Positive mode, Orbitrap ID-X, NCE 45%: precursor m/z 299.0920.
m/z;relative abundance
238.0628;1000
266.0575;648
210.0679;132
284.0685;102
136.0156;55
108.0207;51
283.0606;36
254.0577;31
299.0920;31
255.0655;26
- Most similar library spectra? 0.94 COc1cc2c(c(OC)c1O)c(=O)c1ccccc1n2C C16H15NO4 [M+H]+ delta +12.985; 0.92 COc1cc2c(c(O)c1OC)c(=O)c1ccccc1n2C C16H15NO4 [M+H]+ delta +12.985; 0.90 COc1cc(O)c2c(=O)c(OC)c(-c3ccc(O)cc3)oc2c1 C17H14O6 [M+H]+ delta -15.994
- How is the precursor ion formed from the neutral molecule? [M+H]+
- Formulas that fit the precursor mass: C13H10F4N4 (+1.9 ppm), C17H14O5 (+2.0 ppm), C15H16F2O2S (+2.7 ppm), C12H15ClN4O3 (+4.9 ppm); 22 CHNOPSFCl formulas within 5 ppm
- What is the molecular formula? C17H14O5
- Where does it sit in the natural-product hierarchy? Shikimates and Phenylpropanoids > Flavonoids > Flavones
- Any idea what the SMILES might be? COc1cc2oc(-c3ccccc3)cc(=O)c2c(O)c1OC
- Compound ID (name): Mosloflavone
- Biological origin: Muntingia calabura, Mosla soochowensis, among others
